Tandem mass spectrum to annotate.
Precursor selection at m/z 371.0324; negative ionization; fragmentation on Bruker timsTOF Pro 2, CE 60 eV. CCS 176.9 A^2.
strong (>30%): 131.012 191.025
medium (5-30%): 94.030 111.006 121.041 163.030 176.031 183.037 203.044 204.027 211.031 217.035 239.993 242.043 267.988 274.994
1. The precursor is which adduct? [M-H]-
2. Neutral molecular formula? C15H11F3N2O4S
3. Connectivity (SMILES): Fc1ccc(S(=O)(=O)Nc2ccc3c(c2)NC(=O)C(C)O3)c(F)c1F
